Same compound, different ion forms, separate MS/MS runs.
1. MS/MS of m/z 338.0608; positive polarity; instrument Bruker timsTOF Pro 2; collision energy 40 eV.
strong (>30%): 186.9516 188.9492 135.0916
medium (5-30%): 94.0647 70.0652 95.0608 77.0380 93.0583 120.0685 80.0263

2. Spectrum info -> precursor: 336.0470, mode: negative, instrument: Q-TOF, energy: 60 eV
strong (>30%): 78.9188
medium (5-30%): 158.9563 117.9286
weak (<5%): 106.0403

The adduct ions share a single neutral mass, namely 337.0535 from 338.0608 as [M+H]+, 337.0543 from 336.0470 as [M-H]-.
Anyone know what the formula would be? C13H16BrN5O. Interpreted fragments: from the [M-H]- precursor, 158.9563 C4H4BrN2-, 78.9188 Br-. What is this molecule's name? 4-bromo-3-methyl-5-[2-(1-methyl-1H-pyrazol-4-yl)pyrrolidine-1-carbonyl]-1H-pyrazole. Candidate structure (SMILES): Cc1n[nH]c(C(=O)N2CCCC2c2cnn(C)c2)c1Br.
